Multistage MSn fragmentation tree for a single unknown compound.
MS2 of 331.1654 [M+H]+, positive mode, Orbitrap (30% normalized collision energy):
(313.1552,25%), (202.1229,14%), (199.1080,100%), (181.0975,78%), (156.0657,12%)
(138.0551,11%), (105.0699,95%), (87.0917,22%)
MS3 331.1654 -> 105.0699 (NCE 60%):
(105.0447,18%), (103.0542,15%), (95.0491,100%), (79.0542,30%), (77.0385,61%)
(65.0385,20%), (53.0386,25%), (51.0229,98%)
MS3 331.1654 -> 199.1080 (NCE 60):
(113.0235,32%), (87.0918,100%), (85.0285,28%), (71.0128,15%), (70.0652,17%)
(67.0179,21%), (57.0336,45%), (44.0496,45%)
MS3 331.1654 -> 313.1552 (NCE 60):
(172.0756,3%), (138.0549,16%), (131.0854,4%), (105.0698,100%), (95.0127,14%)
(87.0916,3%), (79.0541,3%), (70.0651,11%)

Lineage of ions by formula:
C18H23N2O4+ -(C10H14N2O4)-> C8H9+
C18H23N2O4+ -(C9H8O)-> C9H15N2O3+
C18H23N2O4+ -(H2O)-> C18H21N2O3+
FORMULA	C18H22N2O4
SMILES	Cc1ccc(CC(=O)N2CCN(C(=O)C3CC3C(=O)O)CC2)cc1
